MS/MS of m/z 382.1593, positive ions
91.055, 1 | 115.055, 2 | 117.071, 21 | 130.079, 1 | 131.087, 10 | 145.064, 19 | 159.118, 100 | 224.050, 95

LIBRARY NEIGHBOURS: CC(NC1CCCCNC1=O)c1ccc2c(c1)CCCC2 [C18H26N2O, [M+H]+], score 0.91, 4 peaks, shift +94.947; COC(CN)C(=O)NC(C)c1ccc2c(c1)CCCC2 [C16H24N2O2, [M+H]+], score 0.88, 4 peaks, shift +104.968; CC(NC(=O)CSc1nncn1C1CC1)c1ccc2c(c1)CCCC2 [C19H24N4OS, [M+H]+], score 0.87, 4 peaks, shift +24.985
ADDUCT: [M+H]+
FORMULA: C21H23N3O2S
FRAGMENTS: 159.118 C12H15+, 131.087 C10H11+, 117.071 C9H9+
RDBE: 12
NAME: 6-methanesulfonyl-N-[1-(5,6,7,8-tetrahydronaphthalen-2-yl)ethyl]quinazolin-4-amine
SMILES: n1cnc2ccc(S(C)(=O)=O)cc2c1NC(C)c1ccc2c(c1)CCCC2
INSTRUMENT: Bruker timsTOF Pro 2
COLLISION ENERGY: 40 eV
CCS: 202.1
